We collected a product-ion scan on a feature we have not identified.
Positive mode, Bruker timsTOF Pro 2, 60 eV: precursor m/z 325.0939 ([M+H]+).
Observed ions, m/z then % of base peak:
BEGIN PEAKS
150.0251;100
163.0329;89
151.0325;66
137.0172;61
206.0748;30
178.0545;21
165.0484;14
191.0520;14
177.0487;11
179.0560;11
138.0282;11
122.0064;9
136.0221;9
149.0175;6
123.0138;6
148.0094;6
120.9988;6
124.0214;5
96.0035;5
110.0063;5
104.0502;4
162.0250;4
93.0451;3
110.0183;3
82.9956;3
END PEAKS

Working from [M+H]+: M = 325.0939 - 1.0073 = 324.0866 Da.
formula_candidates=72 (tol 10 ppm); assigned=C14H14F2N4OS; error=+3.0 ppm; rdbe=9
Fragment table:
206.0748 C10H12N3S+, loss of C4H3F2NO
165.0484 C8H9N2S+, loss of C6H6F2N2O
163.0329 C8H7N2S+, loss of C6H8F2N2O
162.0250 C8H6N2S+, loss of C6H9F2N2O
151.0325 C7H7N2S+, loss of C7H8F2N2O
150.0251 C7H6N2S+, loss of C7H9F2N2O
148.0094 C7H4N2S+, loss of C7H11F2N2O
Candidate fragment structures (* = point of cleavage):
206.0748 *CNc1nc(C)nc2sc(CC)cc12
151.0325 *c1cc2c(*)nc(C)nc2s1
150.0251 *c1cc2c(*)nc(C)nc2s1
148.0094 *c1cc2c(*)nc(C)nc2s1
Spectrum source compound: CCc1cc2c(NCc3cc(C(F)F)on3)nc(C)nc2s1, C14H14F2N4OS.
